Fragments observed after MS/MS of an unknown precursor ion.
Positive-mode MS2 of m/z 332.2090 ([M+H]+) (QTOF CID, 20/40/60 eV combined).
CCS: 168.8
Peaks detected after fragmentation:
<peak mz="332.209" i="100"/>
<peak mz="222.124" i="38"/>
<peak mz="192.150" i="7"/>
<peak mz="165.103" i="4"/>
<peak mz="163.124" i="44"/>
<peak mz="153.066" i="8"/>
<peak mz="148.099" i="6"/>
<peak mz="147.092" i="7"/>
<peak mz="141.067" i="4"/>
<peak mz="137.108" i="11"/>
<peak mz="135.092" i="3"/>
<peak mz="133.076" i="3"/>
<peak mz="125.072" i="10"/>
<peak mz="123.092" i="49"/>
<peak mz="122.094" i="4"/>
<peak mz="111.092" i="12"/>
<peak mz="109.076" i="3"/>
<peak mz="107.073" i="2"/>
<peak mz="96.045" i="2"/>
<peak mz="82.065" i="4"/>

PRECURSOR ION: C17H26N5O2+
FORMULA: C17H25N5O2
SMILES: Cc1nn(C)c(C)c1C1CCCN1Cc1cc(=O)n(C)c(=O)n1C
